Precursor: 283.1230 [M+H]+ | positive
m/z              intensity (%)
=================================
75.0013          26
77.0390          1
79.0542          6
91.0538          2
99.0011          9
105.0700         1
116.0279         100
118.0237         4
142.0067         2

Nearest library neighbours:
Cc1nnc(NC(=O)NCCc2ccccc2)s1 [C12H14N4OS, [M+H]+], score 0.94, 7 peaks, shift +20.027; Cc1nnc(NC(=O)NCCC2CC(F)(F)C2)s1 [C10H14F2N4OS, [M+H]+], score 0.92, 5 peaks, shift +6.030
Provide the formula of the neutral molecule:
C12H18N4O2S
Precursor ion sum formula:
C12H19N4O2S+
Which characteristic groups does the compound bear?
alcohol; urea
Best-matching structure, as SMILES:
Cc1nnc(NC(=O)NC2CC3CC(CO)CC32)s1
MS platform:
Bruker timsTOF Pro 2
Energy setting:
40 eV
Collision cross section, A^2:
169.4
